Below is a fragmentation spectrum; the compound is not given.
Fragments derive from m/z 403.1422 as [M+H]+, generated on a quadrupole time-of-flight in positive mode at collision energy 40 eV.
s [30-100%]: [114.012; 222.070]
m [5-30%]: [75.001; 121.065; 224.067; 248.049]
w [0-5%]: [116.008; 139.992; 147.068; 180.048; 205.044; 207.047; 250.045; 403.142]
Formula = C17H21F3N4O2S
Groups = methoxy; urea; benzene ring; trifluoromethyl
Name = 1-{5-[(3-methoxyphenyl)methyl]-1,3,4-thiadiazol-2-yl}-3-(1,1,1-trifluoro-3,3-dimethylbutan-2-yl)urea
Smiles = COc1cccc(Cc2nnc(NC(=O)NC(C(C)(C)C)C(F)(F)F)s2)c1
